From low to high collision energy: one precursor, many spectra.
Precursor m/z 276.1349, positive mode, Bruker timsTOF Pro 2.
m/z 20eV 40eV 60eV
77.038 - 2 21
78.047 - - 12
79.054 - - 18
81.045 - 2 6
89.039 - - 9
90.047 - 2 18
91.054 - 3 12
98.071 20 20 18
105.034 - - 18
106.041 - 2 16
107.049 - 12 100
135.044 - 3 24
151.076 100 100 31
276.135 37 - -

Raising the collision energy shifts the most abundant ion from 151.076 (C9H11O2+) to 107.049 (C7H7O+).
Q: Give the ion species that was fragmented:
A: [M+H]+
Q: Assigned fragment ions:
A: 151.076 C9H11O2+; 135.044 C8H7O2+; 107.049 C7H7O+; 106.041 C5H4N3+; 105.034 C7H5O+; 98.071 C4H8N3+; 91.054 C7H7+; 90.047 C7H6+
Q: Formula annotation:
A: C14H17N3O3
Q: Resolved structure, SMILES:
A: c1c(CC(=O)Nc2ccn(C)n2)ccc(OC)c1OC
